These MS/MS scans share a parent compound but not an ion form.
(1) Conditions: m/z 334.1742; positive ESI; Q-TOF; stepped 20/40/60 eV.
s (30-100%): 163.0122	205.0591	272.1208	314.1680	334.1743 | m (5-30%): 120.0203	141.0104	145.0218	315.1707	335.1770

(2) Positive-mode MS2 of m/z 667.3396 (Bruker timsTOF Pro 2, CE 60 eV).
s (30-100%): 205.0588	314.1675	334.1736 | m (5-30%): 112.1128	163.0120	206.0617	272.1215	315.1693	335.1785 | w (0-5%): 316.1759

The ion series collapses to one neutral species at 333.1669 from 334.1742 as [M+H]+; 333.1662 from 667.3396 as [2M+H]+.
Which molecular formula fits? C15H22F3N3O2
Major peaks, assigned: from the [2M+H]+ precursor, 334.1736 C15H23F3N3O2+, 314.1675 C15H22F2N3O2+, 205.0588 C8H8F3N2O+, 112.1128 C7H14N+
Structure, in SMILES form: CC(C)n1ncc(C(=O)N2CCC(C)(CO)CC2)c1C(F)(F)F
Library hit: {4-methyl-1-[1-(propan-2-yl)-5-(trifluoromethyl)-1H-pyrazole-4-carbonyl]piperidin-4-yl}methanol
